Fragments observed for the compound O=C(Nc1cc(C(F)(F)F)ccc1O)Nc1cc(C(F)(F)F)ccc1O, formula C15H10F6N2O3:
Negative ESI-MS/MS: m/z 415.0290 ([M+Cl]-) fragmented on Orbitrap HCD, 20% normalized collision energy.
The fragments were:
1) 176.0328[59]
2) 202.0116[1000]
3) 379.0509[449]
